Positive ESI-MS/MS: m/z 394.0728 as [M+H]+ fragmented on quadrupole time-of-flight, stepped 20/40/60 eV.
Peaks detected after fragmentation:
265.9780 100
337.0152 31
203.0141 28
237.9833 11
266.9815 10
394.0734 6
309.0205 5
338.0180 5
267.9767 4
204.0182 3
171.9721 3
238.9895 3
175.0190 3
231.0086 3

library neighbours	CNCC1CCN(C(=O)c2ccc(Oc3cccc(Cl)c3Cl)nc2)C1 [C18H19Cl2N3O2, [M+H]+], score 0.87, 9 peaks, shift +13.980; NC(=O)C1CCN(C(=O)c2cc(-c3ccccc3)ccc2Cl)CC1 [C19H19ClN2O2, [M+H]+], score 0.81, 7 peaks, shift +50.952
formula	C18H17Cl2N3O3
fragments	337.0152 C15H11Cl2N2O3+, 309.0205 C14H11Cl2N2O2+, 265.9780 C12H6Cl2NO2+, 237.9833 C11H6Cl2NO+
smiles	CN(CC(=O)NC1CC1)C(=O)c1ccc(Oc2cccc(Cl)c2Cl)nc1
